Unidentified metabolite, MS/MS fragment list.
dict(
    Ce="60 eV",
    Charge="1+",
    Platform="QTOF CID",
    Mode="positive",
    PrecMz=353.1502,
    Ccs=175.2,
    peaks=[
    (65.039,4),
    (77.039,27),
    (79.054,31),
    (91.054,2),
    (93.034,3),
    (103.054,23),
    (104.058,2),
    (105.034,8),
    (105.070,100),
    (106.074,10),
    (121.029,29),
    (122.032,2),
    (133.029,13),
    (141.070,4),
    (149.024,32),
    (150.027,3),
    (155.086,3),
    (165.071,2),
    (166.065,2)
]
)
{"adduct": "[M+H]+", "formula": "C20H20N2O4", "smiles": "O=C(O)c1cccc(C(=O)NCc2cccc(CN3CCCC3=O)c2)c1", "name": "3-[({3-[(2-oxopyrrolidin-1-yl)methyl]phenyl}methyl)carbamoyl]benzoic acid"}
